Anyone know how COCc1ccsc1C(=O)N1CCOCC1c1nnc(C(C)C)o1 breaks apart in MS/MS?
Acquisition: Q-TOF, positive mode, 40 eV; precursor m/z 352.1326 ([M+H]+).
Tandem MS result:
abundant:
235.0544 / 125.0062 / 165.9964 / 155.0168 / 138.0017
less abundant:
122.0064 / 110.0063 / 178.0330 / 237.0524
low abundance:
127.0019 / 97.0114 / 134.0063 / 208.0440 / 157.0121
Ion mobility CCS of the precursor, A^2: 178.2
